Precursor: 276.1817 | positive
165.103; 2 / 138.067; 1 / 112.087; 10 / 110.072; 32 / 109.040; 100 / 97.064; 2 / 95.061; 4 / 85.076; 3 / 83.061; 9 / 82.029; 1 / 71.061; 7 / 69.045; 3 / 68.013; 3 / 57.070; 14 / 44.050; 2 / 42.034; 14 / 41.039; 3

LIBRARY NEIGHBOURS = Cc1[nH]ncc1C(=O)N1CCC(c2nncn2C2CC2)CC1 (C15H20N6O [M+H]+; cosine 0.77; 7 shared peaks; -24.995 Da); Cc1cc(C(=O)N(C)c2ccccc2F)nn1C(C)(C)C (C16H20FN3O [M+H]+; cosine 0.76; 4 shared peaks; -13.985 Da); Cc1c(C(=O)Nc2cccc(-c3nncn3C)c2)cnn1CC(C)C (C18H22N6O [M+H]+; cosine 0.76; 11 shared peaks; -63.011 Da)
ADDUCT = [M+H]+
CANDIDATE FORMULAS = C14H21N5O (-0.7 ppm), C9H21F4N5 (+4.1 ppm), C13H25NO5 (+4.2 ppm), C11H22FN5O2 (-4.8 ppm); 5 CHNOPSFCl formulas within 5 ppm
FORMULA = C14H21N5O
FRAGMENTS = 112.087 C5H10N3+, 110.072 C5H8N3+, 109.040 C5H5N2O+, 95.061 C5H7N2+, 83.061 C4H7N2+, 57.070 C4H9+, 42.034 C2H4N+, 41.039 C3H5+
RDBE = 7
SMILES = Cc1c(C(=O)N(C)c2cnn(C)c2)cnn1CC(C)C
INSTRUMENT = Orbitrap ID-X
COLLISION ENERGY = NCE 60
